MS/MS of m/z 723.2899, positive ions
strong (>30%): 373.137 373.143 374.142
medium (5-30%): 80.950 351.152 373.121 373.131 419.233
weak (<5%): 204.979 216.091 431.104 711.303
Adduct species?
[2M+Na]+
Neutral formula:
C18H18N6O2
Which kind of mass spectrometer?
Bruker timsTOF Pro 2
Which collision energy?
20/40/60 eV combined
Collision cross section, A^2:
258.7
